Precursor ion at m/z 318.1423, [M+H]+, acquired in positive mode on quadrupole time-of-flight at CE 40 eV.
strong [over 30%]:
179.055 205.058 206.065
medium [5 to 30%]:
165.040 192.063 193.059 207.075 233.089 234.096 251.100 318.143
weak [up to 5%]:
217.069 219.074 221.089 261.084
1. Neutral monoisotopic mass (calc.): 317.1340
2. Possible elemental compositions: C9H16FN9O3 (-3.1 ppm), C17H17F2N3O (+3.3 ppm), C13H24N3O2PS (+7.4 ppm), C12H17F6N3 (+7.4 ppm); 37 CHNOPSFCl formulas within 10 ppm
3. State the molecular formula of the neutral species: C17H17F2N3O
4. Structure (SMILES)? O=C(NC1CC1)C1CCCN1c1ccnc2c(F)cc(F)cc12
